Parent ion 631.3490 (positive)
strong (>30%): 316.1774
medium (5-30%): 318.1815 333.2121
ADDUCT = [2M+H]+
NEUTRAL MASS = 315.1695
FORMULA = C16H21N5O2
FRAGMENTS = 316.1774 C16H22N5O2+
INSTRUMENT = Bruker timsTOF Pro 2
COLLISION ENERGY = 20 eV
CCS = 253.9
